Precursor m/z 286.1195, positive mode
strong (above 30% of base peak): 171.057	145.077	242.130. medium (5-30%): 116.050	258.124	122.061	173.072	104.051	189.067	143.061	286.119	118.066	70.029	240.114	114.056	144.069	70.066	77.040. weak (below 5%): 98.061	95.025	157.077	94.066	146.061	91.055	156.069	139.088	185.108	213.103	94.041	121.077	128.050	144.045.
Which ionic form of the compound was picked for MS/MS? [M+H]+. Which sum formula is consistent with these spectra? C15H15N3O3. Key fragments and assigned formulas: 242.130 C14H16N3O+, 171.057 C10H7N2O+, 145.077 C9H9N2+. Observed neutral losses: CO2 (carbon dioxide) to 242.130. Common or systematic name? 1-(1-phenyl-1H-imidazole-5-carbonyl)pyrrolidine-2-carboxylic acid. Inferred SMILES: O=C(O)C1CCCN1C(=O)c1cncn1-c1ccccc1. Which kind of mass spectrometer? Bruker timsTOF Pro 2. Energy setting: 40 eV. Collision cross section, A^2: 163.7.
